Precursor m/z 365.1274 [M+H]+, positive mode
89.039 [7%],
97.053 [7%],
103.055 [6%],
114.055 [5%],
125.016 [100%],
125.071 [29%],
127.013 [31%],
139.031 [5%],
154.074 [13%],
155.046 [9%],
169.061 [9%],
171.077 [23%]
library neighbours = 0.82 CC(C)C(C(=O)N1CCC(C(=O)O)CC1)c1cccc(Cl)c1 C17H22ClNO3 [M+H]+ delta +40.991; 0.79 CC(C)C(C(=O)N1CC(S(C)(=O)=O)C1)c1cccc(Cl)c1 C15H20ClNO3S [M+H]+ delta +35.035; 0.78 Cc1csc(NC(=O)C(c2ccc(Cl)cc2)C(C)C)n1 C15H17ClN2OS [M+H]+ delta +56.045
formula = C18H21ClN2O4
rdbe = 9
smiles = C(=O)(OCc1cc(=O)n(C)c(=O)n1C)C(c1ccc(Cl)cc1)C(C)C
instrument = Bruker timsTOF Pro 2
collision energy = 60 eV
ccs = 179.8
